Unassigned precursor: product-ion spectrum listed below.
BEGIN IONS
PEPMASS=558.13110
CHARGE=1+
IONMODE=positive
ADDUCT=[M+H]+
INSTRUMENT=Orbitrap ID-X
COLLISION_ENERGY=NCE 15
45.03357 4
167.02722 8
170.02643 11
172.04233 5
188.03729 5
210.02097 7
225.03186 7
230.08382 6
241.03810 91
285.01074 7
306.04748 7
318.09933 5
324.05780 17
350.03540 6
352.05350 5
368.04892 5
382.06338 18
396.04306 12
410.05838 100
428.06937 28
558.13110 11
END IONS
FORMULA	C21H27N5O9S2
SMILES	C(C)(OC(=O)OC(C)C)OC(=O)C1=C(COC)CSC2C(NC(=O)C(=NOC)c3csc(N)n3)C(=O)N12
NAME	cefpodoxime proxetil
